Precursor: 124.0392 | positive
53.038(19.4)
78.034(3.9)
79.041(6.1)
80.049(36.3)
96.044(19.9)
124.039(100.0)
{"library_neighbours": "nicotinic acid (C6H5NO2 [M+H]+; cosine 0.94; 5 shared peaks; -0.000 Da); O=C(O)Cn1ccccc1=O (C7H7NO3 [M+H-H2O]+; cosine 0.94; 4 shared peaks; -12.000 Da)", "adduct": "[M+H]+", "formula": "C6H5NO2", "fragments": "96.044 C5H6NO+, 80.049 C5H6N+, 79.041 C5H5N+", "class": "Pyridinecarboxylic acids and derivatives", "np_class": "Alkaloids; Nicotinic acid alkaloids; Pyridine alkaloids", "name": "Isonicotinic acid", "smiles": "c1(C(=O)O)ccncc1", "instrument": "Orbitrap ID-X", "collision_energy": "stepped or merged NCE 20/60"}
